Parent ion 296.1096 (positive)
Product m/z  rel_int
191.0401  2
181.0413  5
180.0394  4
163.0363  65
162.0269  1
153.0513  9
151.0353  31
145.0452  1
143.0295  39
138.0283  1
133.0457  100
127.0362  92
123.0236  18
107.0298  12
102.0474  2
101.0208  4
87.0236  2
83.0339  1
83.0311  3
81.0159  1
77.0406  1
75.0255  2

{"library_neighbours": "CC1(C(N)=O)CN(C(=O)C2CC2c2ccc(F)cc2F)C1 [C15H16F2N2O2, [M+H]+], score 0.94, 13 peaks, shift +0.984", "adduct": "[M+H]+", "neutral_mass": "295.1020", "formula": "C15H15F2NO3", "smiles": "O=C(O)CN(C(=O)C1CC1c1ccc(F)c(F)c1)C1CC1", "name": "2-{N-cyclopropyl-1-[2-(3,4-difluorophenyl)cyclopropyl]formamido}acetic acid", "instrument": "Bruker timsTOF Pro 2", "collision_energy": "60 eV"}
